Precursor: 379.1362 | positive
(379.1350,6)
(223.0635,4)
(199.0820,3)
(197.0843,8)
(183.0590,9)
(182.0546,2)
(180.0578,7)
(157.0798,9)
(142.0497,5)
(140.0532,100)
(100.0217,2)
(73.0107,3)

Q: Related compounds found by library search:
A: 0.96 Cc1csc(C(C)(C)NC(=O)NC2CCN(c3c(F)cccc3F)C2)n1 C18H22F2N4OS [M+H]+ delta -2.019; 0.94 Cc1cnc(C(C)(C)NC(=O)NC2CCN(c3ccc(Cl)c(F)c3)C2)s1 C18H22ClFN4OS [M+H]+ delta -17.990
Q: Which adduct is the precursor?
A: [M+H]+
Q: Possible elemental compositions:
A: C12H27FN2O6S2 (-1.4 ppm), C18H23ClN4OS (+2.2 ppm), C11H22F3N4O5P (+2.5 ppm); 132 CHNOPSFCl formulas within 10 ppm
Q: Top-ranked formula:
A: C18H23ClN4OS
Q: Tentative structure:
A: CC(C)(NC(=O)NC1CCN(c2ccc(Cl)cc2)C1)c1nc(C)cs1
Q: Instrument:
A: Bruker timsTOF Pro 2
Q: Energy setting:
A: 20/40/60 eV combined
Q: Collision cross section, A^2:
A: 192.7
